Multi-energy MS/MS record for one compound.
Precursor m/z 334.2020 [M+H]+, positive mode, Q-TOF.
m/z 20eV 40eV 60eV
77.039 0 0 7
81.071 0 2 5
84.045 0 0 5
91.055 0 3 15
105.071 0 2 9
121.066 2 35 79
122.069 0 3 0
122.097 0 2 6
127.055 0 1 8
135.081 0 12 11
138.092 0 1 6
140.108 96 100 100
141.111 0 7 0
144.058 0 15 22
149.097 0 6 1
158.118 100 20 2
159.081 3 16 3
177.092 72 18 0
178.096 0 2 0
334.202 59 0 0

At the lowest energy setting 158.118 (C8H16NO2+) is the base peak; at the highest, 140.108 (C8H14NO+) is.
FORMULA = C19H27NO4
SMILES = COc1ccc(CCCC(=O)N2CCCCC2CCC(=O)O)cc1
